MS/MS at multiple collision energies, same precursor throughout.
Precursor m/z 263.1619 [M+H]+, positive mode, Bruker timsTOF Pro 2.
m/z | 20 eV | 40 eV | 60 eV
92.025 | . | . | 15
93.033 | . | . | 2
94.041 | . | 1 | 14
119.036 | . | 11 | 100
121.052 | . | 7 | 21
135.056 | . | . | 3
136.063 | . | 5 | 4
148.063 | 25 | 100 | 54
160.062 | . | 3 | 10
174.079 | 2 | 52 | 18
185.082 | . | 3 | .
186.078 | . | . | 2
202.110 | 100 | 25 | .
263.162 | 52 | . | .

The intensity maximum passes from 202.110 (C10H12N5+) at low energy to 119.036 (C5H3N4+) at high energy.
{"formula": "C12H18N6O", "name": "2-{[1-(7H-purin-6-yl)piperidin-4-yl]amino}ethan-1-ol", "smiles": "OCCNC1CCN(c2ncnc3nc[nH]c23)CC1"}
